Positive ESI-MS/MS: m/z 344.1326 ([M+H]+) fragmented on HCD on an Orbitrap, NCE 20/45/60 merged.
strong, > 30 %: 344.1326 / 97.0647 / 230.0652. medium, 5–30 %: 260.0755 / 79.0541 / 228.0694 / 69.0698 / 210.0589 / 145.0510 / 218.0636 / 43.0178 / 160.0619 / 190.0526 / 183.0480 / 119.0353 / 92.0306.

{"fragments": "260.0755 C9H9F3N5O+; 230.0652 C8H7F3N5+; 228.0694 C8H8F2N5O+; 210.0589 C8H6F2N5+; 145.0510 C7H5N4+; 97.0647 C6H9O+; 79.0541 C6H7+; 69.0698 C5H9+", "formula": "C14H16F3N5O2", "rdbe": "8", "smiles": "FC(F)(F)c1nc(N2CCOC3(CCCOC3)C2)c2[nH]cnc2n1"}
